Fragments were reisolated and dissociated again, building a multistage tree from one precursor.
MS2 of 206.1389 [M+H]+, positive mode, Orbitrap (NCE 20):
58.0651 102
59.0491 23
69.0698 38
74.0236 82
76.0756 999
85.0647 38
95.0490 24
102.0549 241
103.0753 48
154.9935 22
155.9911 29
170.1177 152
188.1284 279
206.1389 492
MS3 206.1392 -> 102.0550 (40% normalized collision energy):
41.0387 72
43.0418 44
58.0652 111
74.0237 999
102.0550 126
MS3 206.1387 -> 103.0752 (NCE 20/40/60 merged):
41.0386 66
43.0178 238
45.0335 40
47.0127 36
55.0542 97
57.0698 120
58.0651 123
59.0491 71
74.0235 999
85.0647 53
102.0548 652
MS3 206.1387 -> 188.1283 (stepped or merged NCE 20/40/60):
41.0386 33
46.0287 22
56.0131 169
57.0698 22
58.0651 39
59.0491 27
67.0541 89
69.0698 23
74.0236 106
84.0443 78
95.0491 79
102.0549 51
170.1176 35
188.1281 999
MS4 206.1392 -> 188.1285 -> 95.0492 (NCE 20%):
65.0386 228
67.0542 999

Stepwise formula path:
C9H20NO4+ -(C5H12O2)-> C4H8NO2+
C9H20NO4+ -(C4H9NO2)-> C5H11O2+
C9H20NO4+ -(H2O)-> C9H18NO3+ -(C3H11NO2)-> C6H7O+
1. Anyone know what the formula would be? C9H19NO4
2. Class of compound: Fatty amides
3. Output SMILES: CC(C)(CO)C(O)C(=O)NCCCO
